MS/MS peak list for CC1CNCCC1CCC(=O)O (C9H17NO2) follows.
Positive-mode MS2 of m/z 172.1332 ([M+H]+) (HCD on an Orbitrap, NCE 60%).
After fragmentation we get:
67.054 100
55.054 75
95.085 41
56.049 29
70.065 24
69.070 23
41.038 22
81.070 22
44.049 22
71.049 21
58.065 17
79.054 16
